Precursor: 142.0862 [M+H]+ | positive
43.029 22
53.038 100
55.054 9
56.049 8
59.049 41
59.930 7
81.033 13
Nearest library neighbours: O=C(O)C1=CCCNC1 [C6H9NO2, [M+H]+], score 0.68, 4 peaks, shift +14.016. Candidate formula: C7H11NO2. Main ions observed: 81.033 C5H5O+, 59.049 C3H7O+, 56.049 C3H6N+, 55.054 C4H7+, 53.038 C4H5+. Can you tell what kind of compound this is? Alkaloids and derivatives. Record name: Guvacoline. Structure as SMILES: C1NCCC=C1C(=O)OC. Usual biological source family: Arecaceae. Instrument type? Orbitrap ID-X. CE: NCE 60.
